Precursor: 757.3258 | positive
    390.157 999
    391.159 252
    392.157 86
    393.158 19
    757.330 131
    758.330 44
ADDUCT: [2M+Na]+
NEUTRAL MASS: 367.1678
FORMULA: C16H25N5O3S
PRECURSOR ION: C32H50N10NaO6S2+
FRAGMENTS: 390.157 C16H25N5NaO3S+
INSTRUMENT: Bruker timsTOF Pro 2
COLLISION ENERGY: 20 eV
CCS: 271.5
